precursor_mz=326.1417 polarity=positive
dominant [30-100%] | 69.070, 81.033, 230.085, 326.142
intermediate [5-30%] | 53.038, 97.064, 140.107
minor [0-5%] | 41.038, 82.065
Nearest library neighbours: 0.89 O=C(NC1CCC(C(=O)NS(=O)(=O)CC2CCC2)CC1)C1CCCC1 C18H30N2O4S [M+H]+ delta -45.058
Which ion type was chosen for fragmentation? [M+H]+
Based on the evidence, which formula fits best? C16H23NO4S
Canonical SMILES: O=C(C1CCCC1)N1CCC(S(=O)(=O)Cc2ccco2)CC1
MS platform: Orbitrap ID-X
CE: NCE 20/30/60 merged
